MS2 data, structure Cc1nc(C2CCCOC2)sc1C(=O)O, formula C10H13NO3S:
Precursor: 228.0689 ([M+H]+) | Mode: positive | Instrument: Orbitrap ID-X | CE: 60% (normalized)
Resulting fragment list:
Large (> 30 %) | 71.0489 [C4H7O+]	156.0112 [C6H6NO2S+]	157.0191 [C6H7NO2S+]
Medium (5–30 %) | 194.0271 [C9H8NO2S+]	43.0541 [C3H7+]	181.0192 [C8H7NO2S+]	100.0213 [C4H6NS+]	41.0384 [C3H5+]
